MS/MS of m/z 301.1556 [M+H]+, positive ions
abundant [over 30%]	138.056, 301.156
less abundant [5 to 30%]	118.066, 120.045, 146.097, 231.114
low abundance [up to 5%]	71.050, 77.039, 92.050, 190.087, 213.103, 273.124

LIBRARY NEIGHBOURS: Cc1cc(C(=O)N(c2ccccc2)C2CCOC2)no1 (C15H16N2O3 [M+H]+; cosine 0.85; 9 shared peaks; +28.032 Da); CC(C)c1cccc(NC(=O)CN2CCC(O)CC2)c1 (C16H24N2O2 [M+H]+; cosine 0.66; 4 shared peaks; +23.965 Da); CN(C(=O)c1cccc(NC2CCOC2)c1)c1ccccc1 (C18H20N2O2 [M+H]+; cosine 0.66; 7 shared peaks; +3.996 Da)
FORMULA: C17H20N2O3
DIAGNOSTIC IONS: 77.039 = phenyl
GROUPS: amide; benzene ring
SMILES: CC(C)c1cc(C(=O)N(c2ccccc2)C2CCOC2)no1
INSTRUMENT: Bruker timsTOF Pro 2
COLLISION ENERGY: 20/40/60 eV combined
CCS: 170.4
